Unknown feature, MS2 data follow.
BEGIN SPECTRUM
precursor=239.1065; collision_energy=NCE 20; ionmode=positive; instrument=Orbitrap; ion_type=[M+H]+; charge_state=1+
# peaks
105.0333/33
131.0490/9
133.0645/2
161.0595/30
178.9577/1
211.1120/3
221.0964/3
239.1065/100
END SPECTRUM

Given [M+H]+, one obtains M = 239.1065 - 1.0073 = 238.0992 Da.
Neutral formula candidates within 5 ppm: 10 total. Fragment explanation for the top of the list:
C16H14O2 -0.7 ppm, 99%
C6H12F2N6O2 +1.0 ppm, 99%
C7H16FN4O2P -1.1 ppm, 57%
Candidate C16H14O2 preferred (-0.7 ppm, RDBE 10); candidates such as C6H12F2N6O2 achieve the same coverage only with more heteroatom kinds.
Product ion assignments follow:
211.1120 C15H15O+, loss of carbon monoxide (CO)
161.0595 C10H9O2+, loss of benzene (C6H6)
131.0490 C9H7O+, loss of C7H8O
105.0333 C7H5O+, loss of C9H10O; benzoyl
What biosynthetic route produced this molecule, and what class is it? Shikimates and Phenylpropanoids; Flavonoids; Chalcones
What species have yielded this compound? Ficus lyrata
The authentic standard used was 4-Methoxychalcone, C16H14O2, SMILES COc1ccc(C=CC(=O)c2ccccc2)cc1.
